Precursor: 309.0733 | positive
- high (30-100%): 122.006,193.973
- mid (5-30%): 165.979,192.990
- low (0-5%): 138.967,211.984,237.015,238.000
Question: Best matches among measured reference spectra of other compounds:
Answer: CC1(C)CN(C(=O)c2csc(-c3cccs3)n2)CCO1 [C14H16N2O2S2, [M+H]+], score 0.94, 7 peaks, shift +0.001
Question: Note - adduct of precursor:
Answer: [M+H]+
Question: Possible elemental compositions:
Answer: C14H16N2O2S2 (+2.3 ppm), C11H15ClF2N4S (-4.5 ppm), C9H8F4N6O2 (+5.0 ppm), C8H12F4N2O6 (+9.3 ppm); 74 CHNOPSFCl formulas within 10 ppm
Question: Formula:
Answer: C14H16N2O2S2
Question: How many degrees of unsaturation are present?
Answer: 8
Question: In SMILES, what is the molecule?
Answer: CCC1CN(C(=O)c2csc(-c3cccs3)n2)CCO1
Question: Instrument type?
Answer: Bruker timsTOF Pro 2
Question: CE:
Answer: 40 eV
Question: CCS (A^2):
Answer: 168.9
